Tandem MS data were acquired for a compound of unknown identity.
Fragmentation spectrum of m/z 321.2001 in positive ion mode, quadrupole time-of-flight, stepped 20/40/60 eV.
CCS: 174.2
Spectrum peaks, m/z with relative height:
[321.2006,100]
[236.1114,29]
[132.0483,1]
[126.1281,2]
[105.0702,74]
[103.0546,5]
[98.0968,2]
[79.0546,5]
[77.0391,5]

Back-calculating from [M+H]+, 321.2001 - 1.0073 yields a neutral mass of 320.1928 Da.
20 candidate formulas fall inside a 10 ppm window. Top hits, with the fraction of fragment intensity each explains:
C18H28N2OS +1.8 ppm, 100%
C13H23F3N6 -2.5 ppm, 96%
C11H25FN8S +6.7 ppm, 96%
Formula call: C18H28N2OS | +1.8 ppm | RDBE 6
Here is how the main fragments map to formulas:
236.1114 C13H18NOS+, loss of piperidine (C5H11N)
105.0702 C8H9+, loss of C10H20N2OS
103.0546 C8H7+, loss of C10H22N2OS
79.0546 C6H7+, loss of C12H22N2OS
77.0391 C6H5+, loss of C12H24N2OS; phenyl
Parts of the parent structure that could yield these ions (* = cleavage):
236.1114 *CCCNC(=O)CSCc1ccc(C)cc1
105.0702 *Cc1ccc(C)cc1
103.0546 *Cc1ccc(C)cc1
79.0546 *c1ccc(*)cc1
Taken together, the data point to Cc1ccc(CSCC(=O)NCCCN2CCCCC2)cc1 (C18H28N2OS).
